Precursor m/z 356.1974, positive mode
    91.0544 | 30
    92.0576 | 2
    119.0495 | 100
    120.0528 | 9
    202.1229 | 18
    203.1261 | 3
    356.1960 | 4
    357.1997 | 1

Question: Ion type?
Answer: [M+H]+
Question: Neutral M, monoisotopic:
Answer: 355.1896
Question: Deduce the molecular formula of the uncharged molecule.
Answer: C20H25N3O3
Question: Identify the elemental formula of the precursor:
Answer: C20H26N3O3+
Question: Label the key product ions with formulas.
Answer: 202.1229 C13H16NO+, 119.0495 C8H7O+, 91.0544 C7H7+
Question: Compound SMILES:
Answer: Cc1ccc(C(=O)N2CCCCC2c2nnc(C3CCOCC3)o2)cc1
Question: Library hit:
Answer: 1-(4-methylbenzoyl)-2-[5-(oxan-4-yl)-1,3,4-oxadiazol-2-yl]piperidine
Question: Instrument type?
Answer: Bruker timsTOF Pro 2
Question: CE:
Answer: stepped 20/40/60 eV
Question: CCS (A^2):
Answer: 191.9
